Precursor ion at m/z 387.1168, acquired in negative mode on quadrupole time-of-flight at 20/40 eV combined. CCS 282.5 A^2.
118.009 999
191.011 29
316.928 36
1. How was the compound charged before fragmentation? [M+HCOO]-
2. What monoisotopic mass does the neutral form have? 342.1180
3. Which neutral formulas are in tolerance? C12H16F2N8S (-0.2 ppm), C14H14N8O3 (-0.8 ppm), C11H18ClF3N6O (+1.0 ppm), C19H16F2N2O2 (+1.8 ppm), C13H19ClN6O3 (-6.2 ppm); 77 CHNOPSFCl formulas within 10 ppm
4. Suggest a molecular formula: C19H16F2N2O2
5. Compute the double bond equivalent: 12
6. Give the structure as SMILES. CCOc1ccc(C2CC2NC(=O)c2c(F)cc(C#N)cc2F)cc1
7. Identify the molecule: 4-cyano-N-[(1R,2S)-2-(4-ethoxyphenyl)cyclopropyl]-2,6-difluorobenzamide
